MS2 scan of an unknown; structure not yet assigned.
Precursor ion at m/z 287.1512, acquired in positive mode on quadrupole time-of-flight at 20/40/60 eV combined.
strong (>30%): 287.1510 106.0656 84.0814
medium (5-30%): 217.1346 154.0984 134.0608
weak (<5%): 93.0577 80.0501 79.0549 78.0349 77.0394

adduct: [M+H]+
formula: C15H18N4O2
smiles: O=C(CCc1ccncc1)N1CCCCC1c1ncon1
name: 1-[2-(1,2,4-oxadiazol-3-yl)piperidin-1-yl]-3-(pyridin-4-yl)propan-1-one
